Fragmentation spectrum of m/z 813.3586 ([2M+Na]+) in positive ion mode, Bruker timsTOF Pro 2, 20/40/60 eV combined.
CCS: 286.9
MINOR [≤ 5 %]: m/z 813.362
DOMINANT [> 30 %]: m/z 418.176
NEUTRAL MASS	395.1845
FORMULA	C22H25N3O4
